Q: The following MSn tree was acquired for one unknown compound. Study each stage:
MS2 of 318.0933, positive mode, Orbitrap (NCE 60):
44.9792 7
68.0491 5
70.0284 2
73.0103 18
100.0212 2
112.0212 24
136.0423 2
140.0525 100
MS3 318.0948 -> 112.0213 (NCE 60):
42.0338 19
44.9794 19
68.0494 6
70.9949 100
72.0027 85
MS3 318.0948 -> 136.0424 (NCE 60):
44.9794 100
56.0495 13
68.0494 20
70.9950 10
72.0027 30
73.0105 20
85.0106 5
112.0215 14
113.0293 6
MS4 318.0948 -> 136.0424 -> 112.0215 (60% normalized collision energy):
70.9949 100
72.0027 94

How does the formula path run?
C12H20N3O3S2+ -(C7H14N2O3S)-> C5H6NS+
C12H20N3O3S2+ -(C8H10N2OS)-> C4H10NO2S+
- What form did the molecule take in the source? [M+H]+
- Which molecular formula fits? C12H19N3O3S2
- Any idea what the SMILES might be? CCC(NC(=O)N1CCS(=O)(=O)CC1)c1nc(C)cs1
